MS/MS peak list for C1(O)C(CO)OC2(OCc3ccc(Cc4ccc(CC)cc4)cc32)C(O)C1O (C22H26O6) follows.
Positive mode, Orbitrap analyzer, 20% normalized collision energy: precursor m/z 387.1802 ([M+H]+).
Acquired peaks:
m/e  Abundance  Ion
267.1384  100  C18H19O2+
119.0852  49  C9H11+
103.0386  16  C4H7O3+
237.1278  14  C17H17O+
351.1591  11  C22H23O4+
291.1383  10  C20H19O2+
239.1433  10  C17H19O+
85.0282  7  C4H5O2+
